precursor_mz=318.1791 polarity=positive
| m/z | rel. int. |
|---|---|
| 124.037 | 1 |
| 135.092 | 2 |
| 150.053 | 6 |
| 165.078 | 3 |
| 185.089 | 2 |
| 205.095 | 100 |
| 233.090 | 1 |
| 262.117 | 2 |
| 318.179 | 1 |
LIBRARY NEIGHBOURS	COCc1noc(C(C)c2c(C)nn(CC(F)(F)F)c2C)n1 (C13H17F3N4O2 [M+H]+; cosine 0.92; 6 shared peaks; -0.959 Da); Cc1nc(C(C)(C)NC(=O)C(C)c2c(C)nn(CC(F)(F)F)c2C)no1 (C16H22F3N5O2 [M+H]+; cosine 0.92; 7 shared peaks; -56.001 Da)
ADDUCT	[M+H]+
FORMULA	C15H22F3N3O
SMILES	C=C(C)CCNC(=O)C(C)c1c(C)nn(CC(F)(F)F)c1C
INSTRUMENT	Bruker timsTOF Pro 2
COLLISION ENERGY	40 eV
CCS	176.0
